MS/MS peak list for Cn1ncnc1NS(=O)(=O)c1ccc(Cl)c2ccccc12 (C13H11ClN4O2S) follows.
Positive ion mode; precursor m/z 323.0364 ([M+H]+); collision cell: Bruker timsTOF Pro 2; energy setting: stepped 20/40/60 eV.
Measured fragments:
70.0396 -> 3, 97.0508 -> 38, 98.0586 -> 28, 125.0384 -> 4, 126.0467 -> 51, 149.0155 -> 13, 161.0151 -> 100, 177.0101 -> 16, 189.0223 -> 7, 222.0910 -> 2, 224.9771 -> 10, 257.0590 -> 5, 259.0738 -> 3, 323.0368 -> 95
Collision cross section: 167.1
